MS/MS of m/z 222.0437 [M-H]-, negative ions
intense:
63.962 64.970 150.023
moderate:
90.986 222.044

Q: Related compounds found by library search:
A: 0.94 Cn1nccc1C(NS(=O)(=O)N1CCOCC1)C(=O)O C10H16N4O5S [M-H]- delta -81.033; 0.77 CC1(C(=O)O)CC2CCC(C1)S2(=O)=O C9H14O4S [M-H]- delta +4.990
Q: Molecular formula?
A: C7H13NO5S
Q: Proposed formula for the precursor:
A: C7H12NO5S-
Q: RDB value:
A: 2
Q: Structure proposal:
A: C(CC(=O)O)S(=O)(=O)N1CCOCC1
Q: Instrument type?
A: Orbitrap ID-X
Q: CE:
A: stepped or merged NCE 15/20/60
